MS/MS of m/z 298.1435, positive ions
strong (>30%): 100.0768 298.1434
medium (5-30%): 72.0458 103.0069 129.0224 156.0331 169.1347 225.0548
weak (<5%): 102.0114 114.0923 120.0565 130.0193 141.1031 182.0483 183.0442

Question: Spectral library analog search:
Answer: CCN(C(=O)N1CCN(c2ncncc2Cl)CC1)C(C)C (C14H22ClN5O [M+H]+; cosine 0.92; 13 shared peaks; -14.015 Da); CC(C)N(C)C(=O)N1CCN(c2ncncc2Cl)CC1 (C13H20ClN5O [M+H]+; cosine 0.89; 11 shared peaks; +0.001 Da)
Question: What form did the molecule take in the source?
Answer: [M+H]+
Question: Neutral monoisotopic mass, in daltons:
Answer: 297.1356
Question: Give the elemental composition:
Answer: C13H20ClN5O
Question: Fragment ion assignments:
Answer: 225.0548 C9H10ClN4O+; 183.0442 C7H8ClN4+; 169.1347 C9H17N2O+; 156.0331 C6H7ClN3+; 100.0768 C5H10NO+; 72.0458 C3H6NO+
Question: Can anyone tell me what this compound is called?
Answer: 4-(5-chloropyrimidin-4-yl)-N,N-diethylpiperazine-1-carboxamide
Question: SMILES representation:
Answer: CCN(CC)C(=O)N1CCN(c2ncncc2Cl)CC1
Question: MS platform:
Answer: Bruker timsTOF Pro 2
Question: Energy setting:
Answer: stepped 20/40/60 eV
Question: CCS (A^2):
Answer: 167.7
